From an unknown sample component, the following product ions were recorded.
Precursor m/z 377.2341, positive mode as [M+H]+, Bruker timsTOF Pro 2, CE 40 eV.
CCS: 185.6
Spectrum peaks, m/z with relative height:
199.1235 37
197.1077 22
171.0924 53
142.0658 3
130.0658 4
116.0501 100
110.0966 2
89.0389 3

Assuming [M+H]+, what neutral mass results? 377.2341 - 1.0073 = 376.2268 Da.
Formula: C23H28N4O, +1.4 ppm, RDBE 12 (one of 38 candidates at 10 ppm).
My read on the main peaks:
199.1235 C13H15N2+, loss of C10H14N2O
197.1077 C13H13N2+, loss of C10H16N2O
171.0924 C11H11N2+, loss of C12H18N2O
130.0658 C9H8N+, loss of C14H21N3O
116.0501 C8H6N+, loss of C15H23N3O
Parts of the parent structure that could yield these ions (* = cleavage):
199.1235 *C1CCN(Cc2ccc(C#N)cc2)CC1
197.1077 *C1CCN(Cc2ccc(C#N)cc2)CC1
116.0501 *Cc1ccc(C#N)cc1
Verdict: N1(Cc2ccc(C#N)cc2)CCC(NC2CCCOC2c2ccncc2)CC1 (formula C23H28N4O).
